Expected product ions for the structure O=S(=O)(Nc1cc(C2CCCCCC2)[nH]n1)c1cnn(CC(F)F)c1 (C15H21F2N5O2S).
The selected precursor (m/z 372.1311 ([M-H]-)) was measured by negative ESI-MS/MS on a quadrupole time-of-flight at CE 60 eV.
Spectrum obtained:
s (30-100%) | 131.042 [C5H5F2N2-]
m (5-30%) | 91.029 [C5H3N2-]	111.036 [C5H4FN2-]
w (0-5%) | 195.004 [C5H5F2N2O2S-]
